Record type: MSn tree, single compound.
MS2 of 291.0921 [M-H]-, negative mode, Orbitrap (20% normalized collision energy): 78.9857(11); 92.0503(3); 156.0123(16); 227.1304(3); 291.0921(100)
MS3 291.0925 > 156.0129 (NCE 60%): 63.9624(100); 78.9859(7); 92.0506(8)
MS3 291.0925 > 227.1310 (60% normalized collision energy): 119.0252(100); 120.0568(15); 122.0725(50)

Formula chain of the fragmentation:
C13H15N4O2S- -(C7H9N3)-> C6H6NO2S-
Predicted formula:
C13H16N4O2S
Compound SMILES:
CCc1cc(NCc2ccc(S(C)(=O)=O)nc2)ncn1
